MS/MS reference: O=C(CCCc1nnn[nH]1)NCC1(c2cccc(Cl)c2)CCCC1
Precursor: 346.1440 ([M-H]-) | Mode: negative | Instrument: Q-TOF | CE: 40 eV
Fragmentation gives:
m/z | height
346.145 | 42
303.127 | 37
250.100 | 13
179.063 | 100
167.082 | 4
143.086 | 6
137.048 | 2
109.054 | 4
95.036 | 3
